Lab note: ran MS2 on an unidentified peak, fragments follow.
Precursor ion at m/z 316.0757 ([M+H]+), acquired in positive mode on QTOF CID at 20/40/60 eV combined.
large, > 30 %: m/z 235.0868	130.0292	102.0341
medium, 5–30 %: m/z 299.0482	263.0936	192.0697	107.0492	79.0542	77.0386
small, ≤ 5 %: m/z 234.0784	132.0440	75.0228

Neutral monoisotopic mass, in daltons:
315.0678
What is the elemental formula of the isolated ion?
C15H14N3O3S+
Peak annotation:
235.0868 C15H11N2O+, 130.0292 C8H4NO+, 102.0341 C7H4N+, 79.0542 C6H7+, 77.0386 C6H5+
Give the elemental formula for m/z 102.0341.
C7H4N+
Identify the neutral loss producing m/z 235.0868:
H3NO2S
Signature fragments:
77.0386 = phenyl
Provide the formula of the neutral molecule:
C15H13N3O3S
What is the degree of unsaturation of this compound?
11
Detected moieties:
amide; nitrile; sulfonamide; benzene ring
Best-matching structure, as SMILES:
N#Cc1cccc(C(=O)Nc2ccc(C)c(S(N)(=O)=O)c2)c1
State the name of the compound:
3-cyano-N-(4-methyl-3-sulfamoylphenyl)benzamide
